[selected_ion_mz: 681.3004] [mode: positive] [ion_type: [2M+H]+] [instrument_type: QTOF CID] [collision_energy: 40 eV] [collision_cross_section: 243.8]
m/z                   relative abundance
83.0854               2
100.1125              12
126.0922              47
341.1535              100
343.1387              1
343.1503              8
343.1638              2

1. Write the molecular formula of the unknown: C16H24N2O4S
2. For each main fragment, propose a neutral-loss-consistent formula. 126.0922 C7H12NO+; 100.1125 C6H14N+
3. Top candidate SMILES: CC1CCCN(C(=O)NCCOc2ccc(S(C)(=O)=O)cc2)C1
